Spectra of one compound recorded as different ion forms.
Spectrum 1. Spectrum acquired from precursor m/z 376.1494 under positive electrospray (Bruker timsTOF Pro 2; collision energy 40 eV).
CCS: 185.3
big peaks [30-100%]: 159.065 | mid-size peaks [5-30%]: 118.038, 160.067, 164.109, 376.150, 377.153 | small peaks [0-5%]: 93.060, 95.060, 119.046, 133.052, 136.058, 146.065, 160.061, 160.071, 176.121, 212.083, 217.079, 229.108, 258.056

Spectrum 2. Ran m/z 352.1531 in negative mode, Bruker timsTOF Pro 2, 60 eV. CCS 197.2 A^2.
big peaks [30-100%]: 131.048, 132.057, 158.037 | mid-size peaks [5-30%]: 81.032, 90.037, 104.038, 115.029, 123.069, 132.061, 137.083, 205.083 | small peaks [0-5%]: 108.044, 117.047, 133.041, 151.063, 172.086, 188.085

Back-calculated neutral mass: 353.1602 from 376.1494 as [M+Na]+; 353.1604 from 352.1531 as [M-H]-.
- Neutral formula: C17H19N7O2
- Major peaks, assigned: from the [M+Na]+ precursor, 159.065 C6H8N4Na+, 118.038 C4H5N3Na+
- Elucidated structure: C1c2nncn2CC(c2nc(-c3cccc(NC(=O)CC)c3)no2)N1C
